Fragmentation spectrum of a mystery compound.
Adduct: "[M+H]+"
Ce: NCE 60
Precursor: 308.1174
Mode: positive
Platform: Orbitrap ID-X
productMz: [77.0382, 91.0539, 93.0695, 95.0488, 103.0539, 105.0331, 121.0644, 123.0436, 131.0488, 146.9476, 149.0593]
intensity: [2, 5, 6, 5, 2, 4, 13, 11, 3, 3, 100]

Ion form [M+H]+; neutral M computed as 308.1174 - 1.0073 = 307.1101.
My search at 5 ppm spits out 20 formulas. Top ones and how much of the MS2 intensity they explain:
C13H17N5O2S -0.6 ppm, 98%
C10H15F2N5O4 +3.0 ppm, 96%
C15H18ClN3O2 +4.5 ppm, 98%
Spectrum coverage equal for C13H17N5O2S and C15H18ClN3O2. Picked C13H17N5O2S, -0.6 ppm, RDBE 8.
Given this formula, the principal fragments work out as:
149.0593 C9H9O2+, loss of C4H9N5S
123.0436 C7H7O2+, loss of C6H11N5S
121.0644 C8H9O+, loss of C5H9N5OS
93.0695 C7H9+, loss of C6H9N5O2S
91.0539 C7H7+, loss of C6H11N5O2S; benzyl/tropylium
It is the C13H17N5O2S compound drawn as Cn1nnnc1SCCNCc1ccc2c(c1)OCCO2.
